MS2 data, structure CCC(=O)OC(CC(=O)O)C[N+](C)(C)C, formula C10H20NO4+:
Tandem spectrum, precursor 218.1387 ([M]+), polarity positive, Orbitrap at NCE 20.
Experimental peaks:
peaks = [(60.0809, 16), (85.0285, 100), (144.1021, 3), (159.0655, 19), (218.1392, 35)]
